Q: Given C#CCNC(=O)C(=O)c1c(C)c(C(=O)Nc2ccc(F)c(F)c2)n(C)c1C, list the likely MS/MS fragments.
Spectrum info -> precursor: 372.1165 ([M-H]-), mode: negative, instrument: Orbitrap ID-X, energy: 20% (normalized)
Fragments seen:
# Mass	I [%]	Ion
128.0317	2.7	C6H4F2N-
217.0979	2.1	C12H13N2O2-
263.0995	22.1
301.1149	8.2
372.1154	100.0	C19H16F2N3O3-
